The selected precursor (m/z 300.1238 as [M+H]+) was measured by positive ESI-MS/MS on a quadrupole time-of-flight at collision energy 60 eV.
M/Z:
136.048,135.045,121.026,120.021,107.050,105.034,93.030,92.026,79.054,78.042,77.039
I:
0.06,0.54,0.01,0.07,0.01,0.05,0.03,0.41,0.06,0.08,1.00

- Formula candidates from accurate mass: C10H14F5N5 (-1.4 ppm), C17H17NO4 (+2.6 ppm), C15H19F2NOS (+3.3 ppm); 33 CHNOPSFCl formulas within 10 ppm
- Determine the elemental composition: C17H17NO4
- What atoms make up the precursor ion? C17H18NO4+
- Identify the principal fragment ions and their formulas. 135.045 C8H7O2+, 92.026 C6H4O+, 77.039 C6H5+
- What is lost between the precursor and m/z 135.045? C9H11NO2
- Motif-indicating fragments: 135.045 = methylenedioxybenzyl or methoxybenzoyl; 105.034 = benzoyl; 77.039 = phenyl
- Propose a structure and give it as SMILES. CCOC(=O)c1cccc(NC(=O)c2ccccc2OC)c1
